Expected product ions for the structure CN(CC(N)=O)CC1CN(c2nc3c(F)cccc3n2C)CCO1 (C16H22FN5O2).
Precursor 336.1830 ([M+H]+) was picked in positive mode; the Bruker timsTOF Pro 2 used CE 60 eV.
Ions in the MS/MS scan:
medium | 137.0512 [C7H6FN2+]	149.0513 [C8H6FN2+]	176.0623 [C9H7FN3+]	177.0720	202.0776 [C11H9FN3+]
large | 150.0591 [C8H7FN2+]	151.0634	192.0933 [C10H11FN3+]
Collision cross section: 172.1
